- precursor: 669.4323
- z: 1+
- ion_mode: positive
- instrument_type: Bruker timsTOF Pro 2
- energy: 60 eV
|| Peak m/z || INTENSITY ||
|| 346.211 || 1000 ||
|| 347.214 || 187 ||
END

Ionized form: [2M+Na]+. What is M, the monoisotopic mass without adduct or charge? 323.2209. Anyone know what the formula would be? C17H29N3O3.
